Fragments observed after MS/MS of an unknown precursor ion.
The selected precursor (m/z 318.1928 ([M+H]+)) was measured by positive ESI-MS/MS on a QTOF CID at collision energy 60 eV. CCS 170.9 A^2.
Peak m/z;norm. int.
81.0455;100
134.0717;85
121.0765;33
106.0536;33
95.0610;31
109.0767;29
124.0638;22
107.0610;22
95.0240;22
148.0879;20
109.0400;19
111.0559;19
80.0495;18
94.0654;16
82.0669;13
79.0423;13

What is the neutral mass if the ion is [M+H]+? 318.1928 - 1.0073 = 317.1855 Da.
Taking C16H23N5O2 from the 15 candidates at 10 ppm (+1.1 ppm error, RDBE 8).
Assign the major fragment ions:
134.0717 C7H8N3+, loss of C9H16N2O2
121.0765 C7H9N2+, loss of C9H15N3O2
109.0767 C6H9N2+, loss of C10H15N3O2
107.0610 C6H7N2+, loss of C10H17N3O2
106.0536 C6H6N2+, loss of C10H18N3O2
95.0610 C5H7N2+, loss of C11H17N3O2
81.0455 C4H5N2+, loss of C12H19N3O2
Likely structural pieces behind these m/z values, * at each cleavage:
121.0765 *C(*)c1ccnn1C(C)C
109.0767 *c1ccnn1C(C)C
107.0610 *c1ccnn1C(C)C
81.0455 *c1ccnc(*)n1
Record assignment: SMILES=N(Cc1ccnc(OC)n1)C1CCOC1c1ccnn1C(C)C; formula=C16H23N5O2
